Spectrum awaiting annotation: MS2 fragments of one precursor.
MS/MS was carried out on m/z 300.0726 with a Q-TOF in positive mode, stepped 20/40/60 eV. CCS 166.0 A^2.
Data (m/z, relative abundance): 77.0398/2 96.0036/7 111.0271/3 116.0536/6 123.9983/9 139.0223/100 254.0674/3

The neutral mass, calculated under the [M+H]+ assumption, is 300.0726 - 1.0073 = 299.0653 Da.
44 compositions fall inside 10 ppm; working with C13H17NO3S2 (+1.1 ppm; RDBE 6).
Sub-formulas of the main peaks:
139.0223 C7H7OS+, loss of C6H11NO2S
123.9983 C6H4OS+, loss of C7H14NO2S
116.0536 C5H10NS+, loss of C8H8O3S
96.0036 C5H4S+, loss of C8H14NO3S
The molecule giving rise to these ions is CCc1ccc(C(=O)NC2(C(=O)O)CCSCC2)s1 (C13H17NO3S2).
